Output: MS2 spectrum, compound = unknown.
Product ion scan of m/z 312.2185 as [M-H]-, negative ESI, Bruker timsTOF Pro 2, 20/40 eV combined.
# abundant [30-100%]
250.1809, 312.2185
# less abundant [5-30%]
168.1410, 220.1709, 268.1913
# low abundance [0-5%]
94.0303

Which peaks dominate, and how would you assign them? 250.1809 C15H24NO2-, 220.1709 C14H22NO-, 168.1410 C10H18NO-. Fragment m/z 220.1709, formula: C14H22NO-. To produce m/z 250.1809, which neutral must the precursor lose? C2H6O2. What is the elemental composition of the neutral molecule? C17H31NO4. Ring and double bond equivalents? 3. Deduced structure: CC1CC(C(=O)NCC2(OCCO)CCOC2)CC(C)(C)C1.
